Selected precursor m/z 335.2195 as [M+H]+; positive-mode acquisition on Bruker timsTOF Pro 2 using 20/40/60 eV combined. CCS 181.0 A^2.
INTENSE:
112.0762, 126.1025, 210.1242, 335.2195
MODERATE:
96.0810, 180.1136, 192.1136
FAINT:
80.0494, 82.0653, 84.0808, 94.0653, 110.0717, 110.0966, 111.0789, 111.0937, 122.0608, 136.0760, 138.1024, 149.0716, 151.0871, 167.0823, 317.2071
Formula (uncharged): C16H26N6O2
What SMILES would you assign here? Cc1noc(CC2(O)CCCN(Cc3nnc(C(C)C)n3C)C2)n1
